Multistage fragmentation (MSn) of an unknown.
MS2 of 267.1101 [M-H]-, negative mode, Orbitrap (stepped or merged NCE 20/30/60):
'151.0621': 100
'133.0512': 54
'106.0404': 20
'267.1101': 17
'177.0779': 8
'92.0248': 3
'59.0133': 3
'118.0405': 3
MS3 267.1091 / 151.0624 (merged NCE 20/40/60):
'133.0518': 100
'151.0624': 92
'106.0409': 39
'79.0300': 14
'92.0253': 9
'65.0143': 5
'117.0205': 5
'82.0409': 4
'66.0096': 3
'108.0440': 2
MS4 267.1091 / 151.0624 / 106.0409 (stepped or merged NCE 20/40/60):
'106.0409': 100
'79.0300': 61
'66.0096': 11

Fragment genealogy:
C11H15N4O4-, minus C5H8O3 gives C6H7N4O-, minus CH3NO gives C5H4N3-
- Elemental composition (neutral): C11H16N4O4
- Can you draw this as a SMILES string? OCC1OC(n2cnc3c2NC=NCC3O)CC1O
- Exam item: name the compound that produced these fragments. pentostatin
